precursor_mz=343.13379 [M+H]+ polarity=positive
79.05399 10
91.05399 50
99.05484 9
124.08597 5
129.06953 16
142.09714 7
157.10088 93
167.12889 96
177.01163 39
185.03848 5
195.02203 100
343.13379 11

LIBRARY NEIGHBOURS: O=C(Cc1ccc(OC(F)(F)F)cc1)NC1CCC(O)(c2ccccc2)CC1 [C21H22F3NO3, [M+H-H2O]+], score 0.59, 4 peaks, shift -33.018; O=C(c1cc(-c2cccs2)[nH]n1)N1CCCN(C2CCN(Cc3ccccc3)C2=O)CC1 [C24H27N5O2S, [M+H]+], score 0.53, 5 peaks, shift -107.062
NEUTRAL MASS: 342.1263
CANDIDATE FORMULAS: C16H18N6OS (+0.7 ppm), C12H21ClF2N4O3 (-1.5 ppm), C15H20ClFN4O2 (+1.8 ppm), C23H18O3 (+2.7 ppm), C13H16F2N6O3 (+3.9 ppm); 37 CHNOPSFCl formulas within 5 ppm
FORMULA: C16H18N6OS
SMILES: CC(C)c1nnc2n1CCN(C(=O)c1cc(-c3cccs3)[nH]n1)C2
NAME: 5-[3-(PROPAN-2-YL)-5H,6H,7H,8H-[1,2,4]TRIAZOLO[4,3-A]PYRAZINE-7-CARBONYL]-3-(THIOPHEN-2-YL)-1H-PYRAZOLE
INSTRUMENT: Orbitrap ID-X
COLLISION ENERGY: 45% (normalized)
